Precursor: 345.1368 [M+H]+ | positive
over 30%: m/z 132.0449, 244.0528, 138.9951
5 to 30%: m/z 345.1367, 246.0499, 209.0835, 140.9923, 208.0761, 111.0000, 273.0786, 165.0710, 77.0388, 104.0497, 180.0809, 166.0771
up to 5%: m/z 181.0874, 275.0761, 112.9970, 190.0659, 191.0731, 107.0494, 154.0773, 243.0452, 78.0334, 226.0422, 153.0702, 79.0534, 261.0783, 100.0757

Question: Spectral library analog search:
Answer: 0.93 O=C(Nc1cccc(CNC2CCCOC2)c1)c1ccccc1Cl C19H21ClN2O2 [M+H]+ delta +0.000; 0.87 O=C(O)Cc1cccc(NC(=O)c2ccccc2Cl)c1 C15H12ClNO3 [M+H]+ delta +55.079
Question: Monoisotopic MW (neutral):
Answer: 344.1292
Question: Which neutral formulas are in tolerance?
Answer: C19H21ClN2O2 (+1.1 ppm), C14H27ClFO4P (-7.1 ppm), C17H20ClF3N2 (+8.2 ppm); 70 CHNOPSFCl formulas within 10 ppm
Question: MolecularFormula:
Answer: C19H21ClN2O2
Question: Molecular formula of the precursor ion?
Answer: C19H22ClN2O2+
Question: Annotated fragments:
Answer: 244.0528 C14H11ClNO+, 138.9951 C7H4ClO+, 132.0449 C8H6NO+
Question: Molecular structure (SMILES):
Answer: O=C(Nc1cccc(CNC2CCOCC2)c1)c1ccccc1Cl
Question: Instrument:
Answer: Bruker timsTOF Pro 2
Question: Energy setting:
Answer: stepped 20/40/60 eV
Question: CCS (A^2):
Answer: 188.0
